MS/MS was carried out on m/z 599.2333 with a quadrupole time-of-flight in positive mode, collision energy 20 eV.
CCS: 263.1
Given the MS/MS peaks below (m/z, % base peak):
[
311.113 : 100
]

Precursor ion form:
[2M+Na]+
Which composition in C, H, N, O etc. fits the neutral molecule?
C14H16N4O3
Give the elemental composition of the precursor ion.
C28H32N8NaO6+
Exercise: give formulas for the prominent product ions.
311.113 C14H16N4NaO3+
